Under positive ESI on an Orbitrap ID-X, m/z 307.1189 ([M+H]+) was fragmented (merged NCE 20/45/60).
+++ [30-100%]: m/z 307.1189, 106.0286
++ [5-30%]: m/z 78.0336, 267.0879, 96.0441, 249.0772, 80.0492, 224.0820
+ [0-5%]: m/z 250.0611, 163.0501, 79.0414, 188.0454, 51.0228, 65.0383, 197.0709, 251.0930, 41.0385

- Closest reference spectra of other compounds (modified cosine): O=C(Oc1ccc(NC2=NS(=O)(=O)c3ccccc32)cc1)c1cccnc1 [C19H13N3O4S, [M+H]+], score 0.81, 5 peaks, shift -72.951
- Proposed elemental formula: C17H14N4O2
- Annotate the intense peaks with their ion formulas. 267.0879 C14H11N4O2+, 249.0772 C14H9N4O+, 106.0286 C6H4NO+, 80.0492 C5H6N+, 78.0336 C5H4N+
- Total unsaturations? 13
- SMILES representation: O=C(Nc1ccc2ncn(C3CC3)c(=O)c2c1)c1cccnc1
